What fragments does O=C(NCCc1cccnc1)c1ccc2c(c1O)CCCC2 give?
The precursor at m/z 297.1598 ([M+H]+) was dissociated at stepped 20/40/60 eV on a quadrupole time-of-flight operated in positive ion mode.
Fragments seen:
Big peaks (over 30%) | 106.065 [C7H8N+], 297.161 [C18H21N2O2+], 123.092 [C7H11N2+]
Mid-size peaks (5 to 30%) | 175.076 [C11H11O2+], 94.065 [C6H8N+], 93.057 [C6H7N+], 78.034 [C5H4N+], 77.039 [C6H5+]
Ion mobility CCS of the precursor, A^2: 174.6
